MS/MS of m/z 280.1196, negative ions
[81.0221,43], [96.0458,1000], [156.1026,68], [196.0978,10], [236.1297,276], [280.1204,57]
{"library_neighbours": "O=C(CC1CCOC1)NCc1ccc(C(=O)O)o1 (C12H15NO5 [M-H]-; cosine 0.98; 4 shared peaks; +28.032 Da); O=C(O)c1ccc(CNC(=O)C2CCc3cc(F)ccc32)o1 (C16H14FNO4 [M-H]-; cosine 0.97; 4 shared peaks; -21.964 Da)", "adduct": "[M-H]-", "neutral_mass": "281.1263", "candidate_formulas": "C15H23NS2 (-1.1 ppm), C14H19NO5 (+2.0 ppm), C12H24FNOS2 (-5.2 ppm), C15H20FNOS (+6.8 ppm), C14H20ClN3O (-9.3 ppm); 15 CHNOPSFCl formulas within 10 ppm", "formula": "C14H19NO5", "neutral_losses": "CO2 (carbon dioxide) to 236.1297", "groups": "carboxylic acid, amide, furan", "smiles": "CC1CCC(CCC(=O)NCc2ccc(C(=O)O)o2)O1", "instrument": "Bruker timsTOF Pro 2", "collision_energy": "20/40/60 eV combined", "ccs": "165.8"}
